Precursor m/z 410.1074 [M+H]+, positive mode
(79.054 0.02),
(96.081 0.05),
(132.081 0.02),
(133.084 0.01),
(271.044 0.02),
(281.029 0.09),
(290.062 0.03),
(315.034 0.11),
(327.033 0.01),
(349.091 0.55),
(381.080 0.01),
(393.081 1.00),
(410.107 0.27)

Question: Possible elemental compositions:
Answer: C19H18ClF2N3O3 (-0.9 ppm), C12H28NO8PS2 (+1.8 ppm), C16H25Cl2N3O3S (+1.8 ppm), C11H23F3N5O2PS2 (+4.5 ppm); 99 CHNOPSFCl formulas within 5 ppm
Question: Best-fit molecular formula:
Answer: C19H18ClF2N3O3
Question: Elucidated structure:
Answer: C(=O)(O)c1cn(C2CC2F)c2c(Cl)c(N3CC(N)C4(CC4)C3)c(F)cc2c1=O
Question: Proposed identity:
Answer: Sitafloxacin
Question: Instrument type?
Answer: Orbitrap ID-X
Question: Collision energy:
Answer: NCE 20%
